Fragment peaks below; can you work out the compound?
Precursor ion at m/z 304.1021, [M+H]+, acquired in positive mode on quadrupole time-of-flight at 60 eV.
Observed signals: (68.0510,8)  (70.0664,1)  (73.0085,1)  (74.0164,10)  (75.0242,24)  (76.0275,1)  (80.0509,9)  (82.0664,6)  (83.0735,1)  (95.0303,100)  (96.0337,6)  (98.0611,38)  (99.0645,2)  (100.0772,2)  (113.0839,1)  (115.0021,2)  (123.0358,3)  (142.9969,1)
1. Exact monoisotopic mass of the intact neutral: 303.0941
2. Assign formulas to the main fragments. 123.0358 C3H9NO2S+, 98.0611 C5H8NO+, 95.0303 C6H4F+, 82.0664 C5H8N+, 68.0510 C4H6N+
3. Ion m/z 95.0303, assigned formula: C6H4F+
4. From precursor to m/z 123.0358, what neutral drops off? C10H10FO2
5. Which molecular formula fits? C13H18FNO4S
6. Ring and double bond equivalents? 5
7. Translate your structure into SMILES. COCC1CC(OC)CN1S(=O)(=O)c1ccc(F)cc1
